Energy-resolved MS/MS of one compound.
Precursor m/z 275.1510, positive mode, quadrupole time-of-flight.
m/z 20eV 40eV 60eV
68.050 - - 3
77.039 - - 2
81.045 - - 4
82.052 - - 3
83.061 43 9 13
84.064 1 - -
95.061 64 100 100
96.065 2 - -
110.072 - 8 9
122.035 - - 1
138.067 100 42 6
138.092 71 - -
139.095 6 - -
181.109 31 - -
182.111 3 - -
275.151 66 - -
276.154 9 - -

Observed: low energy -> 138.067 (C6H8N3O+) base peak; high energy -> 95.061 (C5H7N2+) base peak.
ADDUCT	[M+H]+
FRAGMENTS	181.109 C8H13N4O+, 138.092 C8H12NO+, 138.067 C6H8N3O+, 95.061 C5H7N2+, 83.061 C4H7N2+
FORMULA	C14H18N4O2
SMILES	Cn1nccc1CNC(=O)NCCOc1ccccc1
NAME	3-[(1-methyl-1H-pyrazol-5-yl)methyl]-1-(2-phenoxyethyl)urea
